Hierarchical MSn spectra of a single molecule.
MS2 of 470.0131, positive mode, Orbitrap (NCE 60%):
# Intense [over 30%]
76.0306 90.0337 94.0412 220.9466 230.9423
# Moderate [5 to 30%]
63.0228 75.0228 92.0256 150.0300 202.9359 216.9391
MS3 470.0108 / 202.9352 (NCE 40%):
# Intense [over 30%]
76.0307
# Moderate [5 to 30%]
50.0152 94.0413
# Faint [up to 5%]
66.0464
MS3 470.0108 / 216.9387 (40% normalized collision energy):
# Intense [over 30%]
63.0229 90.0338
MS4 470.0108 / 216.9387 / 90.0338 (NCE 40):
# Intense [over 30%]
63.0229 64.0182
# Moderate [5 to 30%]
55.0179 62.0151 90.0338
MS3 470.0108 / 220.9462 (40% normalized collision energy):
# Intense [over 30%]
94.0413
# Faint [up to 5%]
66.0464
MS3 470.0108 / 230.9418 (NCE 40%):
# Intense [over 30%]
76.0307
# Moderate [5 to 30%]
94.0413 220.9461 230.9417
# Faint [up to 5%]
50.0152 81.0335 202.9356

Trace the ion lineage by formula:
C19H13IN5O2+, minus C13H9N5O2 gives C6H4I+
1. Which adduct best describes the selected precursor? [M]+
2. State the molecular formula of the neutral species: C19H13IN5O2+
3. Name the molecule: Iodonitrotetrazolium
4. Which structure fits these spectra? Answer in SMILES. O=[N+]([O-])c1ccc(-[n+]2nc(-c3ccccc3)nn2-c2ccc(I)cc2)cc1
